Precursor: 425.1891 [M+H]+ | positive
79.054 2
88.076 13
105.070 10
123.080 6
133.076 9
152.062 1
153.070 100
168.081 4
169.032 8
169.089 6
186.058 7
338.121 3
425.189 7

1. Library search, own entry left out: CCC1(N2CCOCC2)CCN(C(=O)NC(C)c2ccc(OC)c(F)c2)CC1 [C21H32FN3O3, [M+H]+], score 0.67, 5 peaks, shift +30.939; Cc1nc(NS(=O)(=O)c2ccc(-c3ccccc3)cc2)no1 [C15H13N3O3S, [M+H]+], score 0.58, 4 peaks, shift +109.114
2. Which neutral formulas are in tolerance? C15H32Cl2F2N4O3 (-0.3 ppm), C24H28N2O3S (-0.6 ppm), C16H32N4O5S2 (+1.0 ppm), C29H25FO2 (-4.8 ppm); 77 CHNOPSFCl formulas within 5 ppm
3. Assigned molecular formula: C24H28N2O3S
4. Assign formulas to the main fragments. 186.058 C8H12NO2S+, 169.032 C8H9O2S+, 168.081 C12H10N+, 153.070 C12H9+, 105.070 C8H9+, 88.076 C4H10NO+
5. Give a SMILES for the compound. Cc1ccc(S(=O)(=O)NCC(c2cccc3ccccc23)N2CCOCC2)cc1C
6. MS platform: Orbitrap ID-X
7. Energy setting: NCE 20/30/60 merged
